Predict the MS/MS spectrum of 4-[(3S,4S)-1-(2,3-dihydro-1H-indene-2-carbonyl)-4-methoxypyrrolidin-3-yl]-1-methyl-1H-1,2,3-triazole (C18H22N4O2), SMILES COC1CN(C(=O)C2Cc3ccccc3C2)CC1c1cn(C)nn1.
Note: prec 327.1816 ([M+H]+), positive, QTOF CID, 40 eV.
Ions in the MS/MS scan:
Major (above 30% of base peak): 117.071 [C9H9+], 183.125 [C8H15N4O+]
Moderate (5-30%): 82.066 [C5H8N+], 91.054 [C7H7+], 94.066 [C6H8N+], 108.069 [C6H8N2+], 115.055 [C9H7+], 126.092 [C7H12NO+], 151.099 [C7H11N4+]
Minor (below 5%): 96.082 [C6H10N+], 111.069, 124.077 [C7H10NO+]
Ion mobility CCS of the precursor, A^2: 177.9
